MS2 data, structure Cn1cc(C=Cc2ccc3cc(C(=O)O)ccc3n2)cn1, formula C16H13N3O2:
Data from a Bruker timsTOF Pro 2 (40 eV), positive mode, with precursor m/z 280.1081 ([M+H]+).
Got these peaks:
Ion m/z	Int.	Ion
167.073	79.4
168.081	61.5
172.040	53.1	C10H6NO2+
173.047	22.9	C10H7NO2+
187.063	15.3
192.070	16.5
193.077	29.2
195.093	17.3
211.063	32.3
212.071	73.9
224.071	31.2
237.070	36.9
239.081	100.0
249.066	25.1	C15H9N2O2+
251.081	49.2
264.077	21.5	C15H10N3O2+
280.108	35.6	C16H14N3O2+
